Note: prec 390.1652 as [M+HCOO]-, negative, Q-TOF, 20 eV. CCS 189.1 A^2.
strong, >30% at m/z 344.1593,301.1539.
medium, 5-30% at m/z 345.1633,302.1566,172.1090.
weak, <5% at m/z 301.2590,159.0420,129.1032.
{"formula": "C16H22F3N3O2", "smiles": "CC(C)CC(NC(N)=O)C(=O)NCCc1ccc(C(F)(F)F)cc1"}
